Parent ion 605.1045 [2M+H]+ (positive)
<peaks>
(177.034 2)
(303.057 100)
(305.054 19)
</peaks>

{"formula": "C12H15ClN2O3S", "precursor_ion": "C24H31Cl2N4O6S2+", "fragments": "303.057 C12H16ClN2O3S+", "instrument": "Bruker timsTOF Pro 2", "collision_energy": "20 eV", "ccs": "224.3"}
